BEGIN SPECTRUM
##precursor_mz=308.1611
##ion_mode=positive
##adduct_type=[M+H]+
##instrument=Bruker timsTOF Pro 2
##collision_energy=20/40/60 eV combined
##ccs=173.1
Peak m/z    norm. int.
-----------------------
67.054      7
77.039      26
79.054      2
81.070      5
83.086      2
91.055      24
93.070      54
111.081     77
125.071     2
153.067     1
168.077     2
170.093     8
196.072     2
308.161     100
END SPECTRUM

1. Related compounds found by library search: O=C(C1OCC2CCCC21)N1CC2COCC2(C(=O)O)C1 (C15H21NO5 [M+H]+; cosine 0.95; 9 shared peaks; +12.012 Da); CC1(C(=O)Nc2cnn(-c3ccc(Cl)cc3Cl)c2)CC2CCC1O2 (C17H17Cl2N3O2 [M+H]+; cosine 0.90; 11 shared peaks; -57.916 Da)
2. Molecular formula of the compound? C15H21N3O4
3. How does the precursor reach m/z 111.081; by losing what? C8H11N3O3
4. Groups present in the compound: amide; piperidine
5. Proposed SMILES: O=C(C1OCC2CCCC21)N1CCC(c2n[nH]c(=O)o2)CC1
